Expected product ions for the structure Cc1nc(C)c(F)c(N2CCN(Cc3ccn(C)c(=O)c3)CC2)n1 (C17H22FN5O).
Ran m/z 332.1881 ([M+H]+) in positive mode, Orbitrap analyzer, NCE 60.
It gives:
{94.0648, 22}
{108.0804, 6}
{110.0597, 9}
{123.0675, 5}
{125.0506, 21}
{127.0662, 6}
{136.0754, 7}
{141.0819, 11}
{142.0772, 11}
{148.0753, 6}
{168.0929, 100}
{194.1085, 10}
